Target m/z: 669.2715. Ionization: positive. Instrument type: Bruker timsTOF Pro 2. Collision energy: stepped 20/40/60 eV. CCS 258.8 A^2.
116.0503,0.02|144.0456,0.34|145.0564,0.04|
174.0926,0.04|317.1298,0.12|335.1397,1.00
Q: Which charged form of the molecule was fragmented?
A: [2M+H]+
Q: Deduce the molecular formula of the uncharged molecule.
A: C20H18N2O3
Q: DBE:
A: 13
Q: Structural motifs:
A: carboxylic acid; amide; nitrile; benzene ring; pyrrolidine
Q: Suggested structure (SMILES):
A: N#CCc1cccc(C(=O)N2CC(C(=O)O)C(c3ccccc3)C2)c1
Q: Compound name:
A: rac-(3R,4S)-1-[3-(cyanomethyl)benzoyl]-4-phenylpyrrolidine-3-carboxylic acid
